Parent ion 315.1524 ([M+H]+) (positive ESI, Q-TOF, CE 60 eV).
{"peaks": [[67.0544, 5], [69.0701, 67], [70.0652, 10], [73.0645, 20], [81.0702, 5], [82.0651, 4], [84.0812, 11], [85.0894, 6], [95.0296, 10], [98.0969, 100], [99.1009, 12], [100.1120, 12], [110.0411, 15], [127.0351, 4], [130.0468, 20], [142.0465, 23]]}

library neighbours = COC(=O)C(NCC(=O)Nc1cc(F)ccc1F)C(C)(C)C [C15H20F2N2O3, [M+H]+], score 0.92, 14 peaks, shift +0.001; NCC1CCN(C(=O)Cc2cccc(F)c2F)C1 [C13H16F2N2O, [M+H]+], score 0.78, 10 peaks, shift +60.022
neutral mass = 314.1442
candidate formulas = C10H24ClFN6S (-1.4 ppm), C15H20F2N2O3 (+2.9 ppm), C15H23ClF4 (+8.5 ppm); 40 CHNOPSFCl formulas within 10 ppm
formula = C15H20F2N2O3
precursor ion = C15H21F2N2O3+
fragments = 142.0465 C7H6F2N+; 98.0969 C6H12N+; 69.0701 C5H9+
smiles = COC(=O)C(NCC(=O)Nc1ccc(F)cc1F)C(C)(C)C
